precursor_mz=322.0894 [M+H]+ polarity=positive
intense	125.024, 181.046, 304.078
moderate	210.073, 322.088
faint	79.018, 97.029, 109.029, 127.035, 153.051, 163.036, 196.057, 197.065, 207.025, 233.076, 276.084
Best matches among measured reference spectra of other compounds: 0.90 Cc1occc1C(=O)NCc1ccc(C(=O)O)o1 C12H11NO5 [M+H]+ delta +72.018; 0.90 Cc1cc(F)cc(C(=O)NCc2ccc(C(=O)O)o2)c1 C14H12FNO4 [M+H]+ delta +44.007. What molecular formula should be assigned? C16H13F2NO4. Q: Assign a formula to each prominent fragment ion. 304.078 C16H12F2NO3+; 210.073 C11H10F2NO+; 181.046 C10H7F2O+; 127.035 C7H5F2+; 125.024 C6H5O3+. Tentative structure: O=C(O)c1ccc(CNC(=O)C2CC2c2ccc(F)c(F)c2)o1. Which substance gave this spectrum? 5-({[2-(3,4-difluorophenyl)cyclopropyl]formamido}methyl)furan-2-carboxylic acid. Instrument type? Bruker timsTOF Pro 2. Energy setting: 20 eV. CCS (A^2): 176.5.
